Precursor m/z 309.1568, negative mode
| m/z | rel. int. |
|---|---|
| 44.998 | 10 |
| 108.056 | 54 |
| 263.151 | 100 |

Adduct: [M+HCOO]-
Candidate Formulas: C13H20N4O2 (-0.1 ppm), C13H28OS2 (+1.7 ppm), C8H21ClN8 (+3.1 ppm), C10H21FN4O3 (-4.4 ppm), C12H24O6 (+5.0 ppm)
Formula: C13H20N4O2
Fragments: 263.151 C13H19N4O2-; 108.056 C5H6N3-
Rdbe: 6
Smiles: Cc1nccc(NC(=O)NC(C)C2CCOCC2)n1
Instrument: Orbitrap ID-X
Collision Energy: NCE 15%
